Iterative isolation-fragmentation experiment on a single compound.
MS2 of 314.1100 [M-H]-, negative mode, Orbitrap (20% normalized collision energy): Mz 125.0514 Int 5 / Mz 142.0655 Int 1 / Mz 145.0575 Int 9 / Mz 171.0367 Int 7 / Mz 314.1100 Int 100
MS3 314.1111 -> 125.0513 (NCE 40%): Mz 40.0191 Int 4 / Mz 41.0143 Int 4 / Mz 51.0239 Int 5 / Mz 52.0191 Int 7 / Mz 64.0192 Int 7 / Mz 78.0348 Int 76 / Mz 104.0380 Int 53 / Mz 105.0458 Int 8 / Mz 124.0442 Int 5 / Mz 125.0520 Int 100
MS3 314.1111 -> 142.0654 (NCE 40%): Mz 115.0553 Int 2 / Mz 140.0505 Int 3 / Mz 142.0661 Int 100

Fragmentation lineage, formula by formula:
C17H14F2N3O- -(C11H8FNO)-> C6H6FN2-
C17H14F2N3O- -(C7H6F2N2O)-> C10H8N-
{"formula": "C17H15F2N3O", "smiles": "Cc1cc(C(F)F)nn1CC(=O)Nc1cccc2ccccc12"}
